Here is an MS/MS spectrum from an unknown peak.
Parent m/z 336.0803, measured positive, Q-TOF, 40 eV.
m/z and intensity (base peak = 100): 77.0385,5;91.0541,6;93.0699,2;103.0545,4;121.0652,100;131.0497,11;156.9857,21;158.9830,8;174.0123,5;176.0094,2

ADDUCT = [M+H]+
FORMULA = C17H15ClFNO3
SMILES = COC(=O)CC(NC(=O)c1cc(Cl)ccc1F)c1ccccc1
